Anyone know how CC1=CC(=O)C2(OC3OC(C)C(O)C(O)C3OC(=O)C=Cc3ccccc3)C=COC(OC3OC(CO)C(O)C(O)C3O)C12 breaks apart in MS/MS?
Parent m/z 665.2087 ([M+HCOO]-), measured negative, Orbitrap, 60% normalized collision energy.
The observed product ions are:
[
135.045:100
59.013:98
163.040:79
71.014:48
159.045:19
89.024:19
147.045:17
161.061:15
107.050:14
119.050:12
85.029:12
101.024:10
]
